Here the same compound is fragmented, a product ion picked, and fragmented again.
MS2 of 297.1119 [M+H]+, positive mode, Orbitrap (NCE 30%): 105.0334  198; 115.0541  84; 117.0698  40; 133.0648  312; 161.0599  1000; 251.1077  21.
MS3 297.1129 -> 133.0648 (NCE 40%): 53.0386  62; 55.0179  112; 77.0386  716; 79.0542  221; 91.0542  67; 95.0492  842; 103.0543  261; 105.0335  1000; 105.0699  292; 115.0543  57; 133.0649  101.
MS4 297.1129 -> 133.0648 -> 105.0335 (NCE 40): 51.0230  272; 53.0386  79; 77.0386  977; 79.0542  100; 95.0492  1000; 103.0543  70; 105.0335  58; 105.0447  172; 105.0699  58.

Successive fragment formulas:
C18H17O4+ -(C9H8O3)-> C9H9O+ -(C2H4)-> C7H5O+
{"formula": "C18H16O4", "smiles": "O=C(CCC(=O)c1ccc2c(c1)OCCO2)c1ccccc1", "name": "Dalosirvat"}
